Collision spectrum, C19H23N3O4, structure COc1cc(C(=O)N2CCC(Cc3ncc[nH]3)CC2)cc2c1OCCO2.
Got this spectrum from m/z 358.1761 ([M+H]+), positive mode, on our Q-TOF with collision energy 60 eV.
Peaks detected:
65.0389; 8 (C5H5+) / 77.0385; 10 (C6H5+) / 79.0179; 5 (C5H3O+) / 79.0545; 13 (C6H7+) / 81.0338; 20 (C5H5O+) / 93.0339; 6 (C6H5O+) / 94.0052; 10 / 107.0130; 90 (C6H3O2+) / 109.0286; 45 (C6H5O2+) / 109.0652; 9 (C7H9O+) / 111.0447; 3 (C6H7O2+) / 135.0434; 4 (C8H7O2+) / 137.0236; 90 (C7H5O3+) / 150.0313; 5 / 165.0550; 100 (C9H9O3+) / 193.0498; 96 (C10H9O4+)
CCS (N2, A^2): 188.5
